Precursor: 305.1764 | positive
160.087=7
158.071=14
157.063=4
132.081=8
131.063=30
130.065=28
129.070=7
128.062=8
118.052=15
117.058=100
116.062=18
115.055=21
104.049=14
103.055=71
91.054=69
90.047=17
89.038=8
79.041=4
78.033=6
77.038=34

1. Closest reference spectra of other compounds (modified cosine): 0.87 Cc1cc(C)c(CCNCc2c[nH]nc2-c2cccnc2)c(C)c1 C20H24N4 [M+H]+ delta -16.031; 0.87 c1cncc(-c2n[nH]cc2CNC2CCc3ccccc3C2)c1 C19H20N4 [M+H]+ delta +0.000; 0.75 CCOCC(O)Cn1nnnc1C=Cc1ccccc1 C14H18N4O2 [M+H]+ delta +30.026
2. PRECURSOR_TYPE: [M+H]+
3. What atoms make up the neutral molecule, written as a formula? C19H20N4
4. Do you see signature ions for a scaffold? 77.038 = phenyl
5. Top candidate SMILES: c1ccc(C2(CNCc3c[nH]nc3-c3cccnc3)CC2)cc1
6. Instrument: Bruker timsTOF Pro 2
7. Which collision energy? 60 eV
8. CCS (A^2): 169.6
